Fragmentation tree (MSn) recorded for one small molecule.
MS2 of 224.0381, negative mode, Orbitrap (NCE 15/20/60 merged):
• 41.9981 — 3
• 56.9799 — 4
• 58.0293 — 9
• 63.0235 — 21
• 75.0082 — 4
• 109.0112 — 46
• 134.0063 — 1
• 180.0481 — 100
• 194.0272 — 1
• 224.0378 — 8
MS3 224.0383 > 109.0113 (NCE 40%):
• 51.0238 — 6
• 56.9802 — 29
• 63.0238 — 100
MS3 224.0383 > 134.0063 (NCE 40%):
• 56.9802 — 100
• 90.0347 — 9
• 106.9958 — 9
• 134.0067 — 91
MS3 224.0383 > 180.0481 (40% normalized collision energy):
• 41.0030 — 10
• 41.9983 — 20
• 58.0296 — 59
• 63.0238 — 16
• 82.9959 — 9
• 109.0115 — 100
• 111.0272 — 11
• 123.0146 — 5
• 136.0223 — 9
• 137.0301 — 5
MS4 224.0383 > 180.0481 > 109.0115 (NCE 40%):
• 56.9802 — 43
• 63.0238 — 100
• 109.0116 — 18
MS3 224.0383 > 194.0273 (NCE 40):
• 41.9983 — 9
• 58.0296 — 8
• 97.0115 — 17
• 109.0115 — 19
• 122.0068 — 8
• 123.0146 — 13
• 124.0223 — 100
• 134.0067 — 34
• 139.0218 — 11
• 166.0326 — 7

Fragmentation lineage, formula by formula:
C10H10NO3S- -(C4H5NO3)-> C6H5S-
C10H10NO3S- -(C3H6O3)-> C7H4NS-
C10H10NO3S- -(CO2)-> C9H10NOS- -(C3H5NO)-> C6H5S-
C10H10NO3S- -(CH2O)-> C9H8NO2S-
adduct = [M-H]-
formula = C10H11NO3S
smiles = CC(=O)N1CCc2sc(C(=O)O)cc2C1
